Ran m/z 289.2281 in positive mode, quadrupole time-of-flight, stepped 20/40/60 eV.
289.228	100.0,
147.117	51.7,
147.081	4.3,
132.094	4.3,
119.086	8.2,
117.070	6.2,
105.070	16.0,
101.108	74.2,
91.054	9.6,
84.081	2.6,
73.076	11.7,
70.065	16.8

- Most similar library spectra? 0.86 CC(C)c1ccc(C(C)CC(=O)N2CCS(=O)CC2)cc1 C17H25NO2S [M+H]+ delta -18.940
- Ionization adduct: [M+H]+
- What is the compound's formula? C18H28N2O
- What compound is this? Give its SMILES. CC(C)c1ccc(C(C)CC(=O)N(C)C2CCNC2)cc1
- Proper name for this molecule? N-methyl-3-[4-(propan-2-yl)phenyl]-N-(pyrrolidin-3-yl)butanamide
